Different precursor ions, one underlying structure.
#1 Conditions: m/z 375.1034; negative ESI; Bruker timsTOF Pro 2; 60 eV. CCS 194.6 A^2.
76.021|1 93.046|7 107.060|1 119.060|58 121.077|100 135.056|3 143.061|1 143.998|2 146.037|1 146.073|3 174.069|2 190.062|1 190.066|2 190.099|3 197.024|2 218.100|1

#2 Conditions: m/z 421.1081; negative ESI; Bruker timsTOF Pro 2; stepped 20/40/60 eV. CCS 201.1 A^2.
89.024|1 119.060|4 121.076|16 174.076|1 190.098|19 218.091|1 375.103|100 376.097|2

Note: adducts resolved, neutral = 376.1107 from 375.1034 as [M-H]-; 376.1099 from 421.1081 as [M+HCOO]-.
formula	C18H18ClFN4O2
fragments	from the [M-H]- precursor, 190.099 C10H12N3O-; 135.056 C7H7N2O-; 121.077 C7H9N2-; 119.060 C7H7N2-; 93.046 C5H5N2-
smiles	c1(C(=O)NC2CCN(c3ccc(F)c(Cl)c3)C2=O)cnn2c1CCCC2
